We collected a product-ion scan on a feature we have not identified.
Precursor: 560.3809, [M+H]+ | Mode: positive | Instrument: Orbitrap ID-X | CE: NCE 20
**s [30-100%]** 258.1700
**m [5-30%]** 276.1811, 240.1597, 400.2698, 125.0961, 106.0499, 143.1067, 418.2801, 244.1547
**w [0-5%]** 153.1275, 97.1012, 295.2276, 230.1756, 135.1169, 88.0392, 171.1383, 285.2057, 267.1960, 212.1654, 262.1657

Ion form [M+H]+; neutral M computed as 560.3809 - 1.0073 = 559.3736.
There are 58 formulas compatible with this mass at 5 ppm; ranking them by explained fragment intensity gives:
C30H57NO4S2 +1.3 ppm, 99%
C24H50N9O4P +2.3 ppm, 99%
C29H53NO9 +2.8 ppm, 99%
C30H49N5O5 +0.5 ppm, 96%
Equal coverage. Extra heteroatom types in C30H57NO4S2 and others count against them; C29H53NO9 stands (+2.8 ppm, RDBE 4).
Peak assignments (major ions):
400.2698 C21H38NO6+, loss of C8H16O3
276.1811 C13H26NO5+, loss of C16H28O4
258.1700 C13H24NO4+, loss of C16H30O5
240.1597 C13H22NO3+, loss of C16H32O6
143.1067 C8H15O2+, loss of C21H39NO7
125.0961 C8H13O+, loss of C21H41NO8
106.0499 C3H8NO3+, loss of C26H46O6
The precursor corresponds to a C29H53NO9 species with structure CC(C)CCCCC(CC(=O)NC(CO)C(=O)O)OC(=O)CC(CCC(C)C)OC(=O)CC(O)CCC(C)C.
What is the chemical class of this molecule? Carboxylic acids and derivatives / Amino acids, peptides, and analogues
